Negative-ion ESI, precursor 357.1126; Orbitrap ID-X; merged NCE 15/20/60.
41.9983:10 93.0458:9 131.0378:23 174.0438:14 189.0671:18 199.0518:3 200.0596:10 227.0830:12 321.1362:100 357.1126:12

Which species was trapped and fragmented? [M+Cl]-. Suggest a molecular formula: C18H18N4O2. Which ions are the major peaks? 321.1362 C18H17N4O2-, 227.0830 C13H11N2O2-, 189.0671 C10H9N2O2-, 93.0458 C5H5N2-, 41.9983 CNO-. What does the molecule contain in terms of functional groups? amide, methoxy, benzene ring, pyridine, indole. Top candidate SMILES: N1(c2ccccn2)CC(NC(=O)c2cc3ccc(OC)cc3[nH]2)C1. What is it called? 6-methoxy-N-[1-(pyridin-2-yl)azetidin-3-yl]-1H-indole-2-carboxamide.
